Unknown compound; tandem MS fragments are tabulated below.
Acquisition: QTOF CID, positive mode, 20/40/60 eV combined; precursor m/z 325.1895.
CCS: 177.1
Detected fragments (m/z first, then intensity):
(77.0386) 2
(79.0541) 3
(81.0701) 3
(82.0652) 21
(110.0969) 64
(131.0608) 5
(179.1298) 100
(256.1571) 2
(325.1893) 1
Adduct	[M+H]+
Neutral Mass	324.1811
Precursor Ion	C16H21N8+
Fragments	179.1298 C9H15N4+, 110.0969 C7H12N+, 82.0652 C5H8N+
Diagnostic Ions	77.0386 = phenyl
Formula	C16H20N8
Rdbe	11
Groups	tertiary amine; benzene ring; piperidine
Smiles	c1ccc(-n2nnnc2CN2CCCCC2Cn2cncn2)cc1
